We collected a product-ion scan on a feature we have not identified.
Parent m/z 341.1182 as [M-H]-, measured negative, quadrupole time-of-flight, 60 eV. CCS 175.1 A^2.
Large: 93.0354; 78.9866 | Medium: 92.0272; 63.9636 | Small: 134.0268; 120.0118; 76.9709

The [M-H]- assignment implies a neutral mass of 341.1182 + 1.0073 = 342.1255 Da.
We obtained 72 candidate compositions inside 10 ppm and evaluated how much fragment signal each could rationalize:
C15H22N2O5S +1.6 ppm, 100%
C12H23FN2O6S -1.8 ppm, 100%
C13H24F2N2O2S2 +2.2 ppm, 100%
C10H23ClN6O3S +4.1 ppm, 100%
C9H23N6O4PS +4.6 ppm, 100%
Tied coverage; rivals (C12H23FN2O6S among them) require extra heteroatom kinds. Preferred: C15H22N2O5S, +1.6 ppm, RDBE 6.
Can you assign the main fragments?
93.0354 C6H5O-, loss of C9H16N2O4S
92.0272 C6H4O-, loss of C9H17N2O4S
78.9866 CH3O2S-, loss of C14H18N2O3
63.9636 O2S-, loss of C15H21N2O3
Putative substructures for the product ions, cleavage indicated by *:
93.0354 *Oc1cccc(*)c1
92.0272 *Oc1cccc(*)c1
78.9866 *S(C)(=O)=O
Note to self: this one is CC1CN(CCOc2cccc(C(=O)O)c2)CCN1S(C)(=O)=O, C15H22N2O5S.
The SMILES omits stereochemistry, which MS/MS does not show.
